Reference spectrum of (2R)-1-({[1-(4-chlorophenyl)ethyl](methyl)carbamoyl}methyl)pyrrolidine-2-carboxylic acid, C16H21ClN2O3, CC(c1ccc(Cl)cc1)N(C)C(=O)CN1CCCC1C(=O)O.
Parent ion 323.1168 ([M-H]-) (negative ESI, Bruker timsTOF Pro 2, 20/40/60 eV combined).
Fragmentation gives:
strong (>30%): 126.056 323.117 154.051
medium (5-30%): 110.061
weak (<5%): 111.001
Collision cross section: 177.1
